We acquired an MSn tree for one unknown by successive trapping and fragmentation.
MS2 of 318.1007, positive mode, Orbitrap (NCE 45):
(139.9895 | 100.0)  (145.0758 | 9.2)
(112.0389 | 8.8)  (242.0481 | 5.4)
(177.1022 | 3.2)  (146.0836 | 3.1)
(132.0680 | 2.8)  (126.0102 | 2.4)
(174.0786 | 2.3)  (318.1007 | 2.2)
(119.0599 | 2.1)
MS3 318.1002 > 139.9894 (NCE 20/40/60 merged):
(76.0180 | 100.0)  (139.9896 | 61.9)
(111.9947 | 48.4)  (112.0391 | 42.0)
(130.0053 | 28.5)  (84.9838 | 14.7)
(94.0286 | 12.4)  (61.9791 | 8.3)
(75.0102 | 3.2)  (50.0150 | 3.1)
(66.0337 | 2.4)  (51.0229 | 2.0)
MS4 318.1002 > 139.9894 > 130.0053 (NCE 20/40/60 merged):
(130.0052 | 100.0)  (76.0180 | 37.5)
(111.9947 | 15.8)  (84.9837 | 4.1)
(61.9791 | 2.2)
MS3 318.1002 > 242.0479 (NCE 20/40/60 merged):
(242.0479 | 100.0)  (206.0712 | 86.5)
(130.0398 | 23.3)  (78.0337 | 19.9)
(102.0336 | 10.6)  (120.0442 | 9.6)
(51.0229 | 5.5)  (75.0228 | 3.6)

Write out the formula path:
C16H17ClN3O2+ -(C10H14N2O)-> C6H3ClNO+
C16H17ClN3O2+ -(C3H8O2)-> C13H9ClN3+
{"adduct": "[M+H]+", "formula": "C16H16ClN3O2", "smiles": "O=C(Nc1ccccc1N1CCOCC1)c1cccnc1Cl"}
